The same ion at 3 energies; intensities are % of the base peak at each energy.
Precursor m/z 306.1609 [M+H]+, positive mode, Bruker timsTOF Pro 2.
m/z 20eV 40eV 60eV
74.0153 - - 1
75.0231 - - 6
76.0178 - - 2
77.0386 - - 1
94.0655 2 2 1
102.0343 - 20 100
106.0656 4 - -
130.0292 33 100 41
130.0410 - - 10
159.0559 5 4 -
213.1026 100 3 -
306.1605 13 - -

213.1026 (C13H13N2O+) is most intense at low collision energy but is overtaken by 102.0343 (C7H4N+) at high collision energy.
Q: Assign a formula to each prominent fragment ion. 213.1026 C13H13N2O+; 130.0292 C8H4NO+; 102.0343 C7H4N+
What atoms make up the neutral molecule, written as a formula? C19H19N3O
Structure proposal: N#Cc1ccc(C(=O)N2CCC(Nc3ccccc3)CC2)cc1
Exam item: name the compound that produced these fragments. 4-[4-(phenylamino)piperidine-1-carbonyl]benzonitrile
